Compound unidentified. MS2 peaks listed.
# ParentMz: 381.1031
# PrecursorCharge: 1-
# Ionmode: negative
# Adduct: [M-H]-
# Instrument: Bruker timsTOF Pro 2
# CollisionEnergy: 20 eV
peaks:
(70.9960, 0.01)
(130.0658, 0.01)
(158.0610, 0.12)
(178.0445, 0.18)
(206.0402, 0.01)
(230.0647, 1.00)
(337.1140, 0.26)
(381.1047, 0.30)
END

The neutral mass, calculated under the [M-H]- assumption, is 381.1031 + 1.0073 = 382.1104 Da.
Taking C19H18N4O3S from the 153 candidates at 10 ppm (+1.1 ppm error, RDBE 13).
Fragment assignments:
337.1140 C18H17N4OS-, loss of carbon dioxide (CO2)
178.0445 C8H8N3S-, loss of C11H9NO3
158.0610 C10H8NO-, loss of C9H9N3O2S
So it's Cc1nc(-c2cnn(C)c2)sc1C(=O)N1Cc2ccccc2CC1C(=O)O, which fits C19H18N4O3S.
